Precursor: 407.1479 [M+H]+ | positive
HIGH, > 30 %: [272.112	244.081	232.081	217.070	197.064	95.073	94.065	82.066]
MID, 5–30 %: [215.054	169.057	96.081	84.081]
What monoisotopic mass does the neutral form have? 406.1399
Formulas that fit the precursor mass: C15H21F3N6O2S (+1.8 ppm), C13H24ClN8O3P (+2.1 ppm), C20H18F4N4O (-2.6 ppm); 174 CHNOPSFCl formulas within 10 ppm
Candidate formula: C15H21F3N6O2S
Formula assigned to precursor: C15H22F3N6O2S+
Assign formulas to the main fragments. 244.081 C9H9F3N5+; 232.081 C8H9F3N5+; 217.070 C8H8F3N4+; 197.064 C8H7F2N4+; 94.065 C6H8N+
Which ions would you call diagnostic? 84.081 = tetrahydropyridinium (piperidine type)
Output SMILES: Cc1c(NCC2CCN(S(C)(=O)=O)CC2)nn2c(C(F)(F)F)nnc2c1C
Instrument: Bruker timsTOF Pro 2
CE: 60 eV
CCS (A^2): 181.7
